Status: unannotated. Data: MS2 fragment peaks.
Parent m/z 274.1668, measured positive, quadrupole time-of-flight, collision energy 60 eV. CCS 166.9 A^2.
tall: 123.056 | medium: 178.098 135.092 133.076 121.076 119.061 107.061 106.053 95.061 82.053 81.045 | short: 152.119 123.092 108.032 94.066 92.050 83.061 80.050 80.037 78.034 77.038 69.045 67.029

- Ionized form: [M+H]+
- MolecularFormula: C14H19N5O
- Identify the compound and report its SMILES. CCc1cc(C(=O)NCC2CCc3nccn3C2)[nH]n1
